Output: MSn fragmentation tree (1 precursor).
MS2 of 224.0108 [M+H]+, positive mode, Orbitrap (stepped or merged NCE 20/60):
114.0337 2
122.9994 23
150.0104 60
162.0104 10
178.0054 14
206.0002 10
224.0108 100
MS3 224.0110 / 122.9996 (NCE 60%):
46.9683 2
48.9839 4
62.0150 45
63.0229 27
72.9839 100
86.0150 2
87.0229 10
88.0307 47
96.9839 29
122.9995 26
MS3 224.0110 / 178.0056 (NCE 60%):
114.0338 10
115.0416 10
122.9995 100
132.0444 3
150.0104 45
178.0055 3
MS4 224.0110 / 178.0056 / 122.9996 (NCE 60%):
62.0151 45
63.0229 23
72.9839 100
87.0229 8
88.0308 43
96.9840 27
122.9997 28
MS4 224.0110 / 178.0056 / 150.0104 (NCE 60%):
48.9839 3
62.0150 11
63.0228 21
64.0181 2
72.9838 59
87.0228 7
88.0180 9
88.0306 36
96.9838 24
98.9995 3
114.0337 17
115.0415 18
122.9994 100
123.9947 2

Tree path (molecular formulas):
C10H7ClNO3+, minus CH2O2 gives C9H5ClNO+, minus C2HNO gives C7H4Cl+
C10H7ClNO3+, minus CH2O2 gives C9H5ClNO+, minus CO gives C8H5ClN+
MolecularFormula: C10H6ClNO3
Proposed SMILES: O=C(O)c1c[nH]c2ccc(Cl)cc2c1=O
